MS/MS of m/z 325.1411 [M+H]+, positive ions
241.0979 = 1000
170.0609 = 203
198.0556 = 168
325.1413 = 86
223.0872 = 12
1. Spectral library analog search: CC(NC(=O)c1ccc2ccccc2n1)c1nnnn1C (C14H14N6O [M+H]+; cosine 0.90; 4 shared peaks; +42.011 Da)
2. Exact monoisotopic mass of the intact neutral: 324.1335
3. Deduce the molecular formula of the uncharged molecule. C16H16N6O2
4. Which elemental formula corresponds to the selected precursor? C16H17N6O2+
5. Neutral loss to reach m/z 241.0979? C2H4N4
6. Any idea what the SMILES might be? CC(NC(=O)c1cc(Oc2ccccc2)ccn1)c1nnnn1C
7. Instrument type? Bruker timsTOF Pro 2
8. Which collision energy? 20 eV
9. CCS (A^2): 178.9
